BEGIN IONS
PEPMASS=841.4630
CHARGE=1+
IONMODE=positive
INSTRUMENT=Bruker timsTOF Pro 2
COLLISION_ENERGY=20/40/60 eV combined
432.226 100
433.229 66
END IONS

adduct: [2M+Na]+
formula: C24H31N3O3
fragments: 432.226 C24H31N3NaO3+
name: 4-methoxy-N-{1-[1-(morpholin-4-yl)cyclopentyl]ethyl}-3-(pyridin-2-yl)benzamide
smiles: COc1ccc(C(=O)NC(C)C2(N3CCOCC3)CCCC2)cc1-c1ccccn1
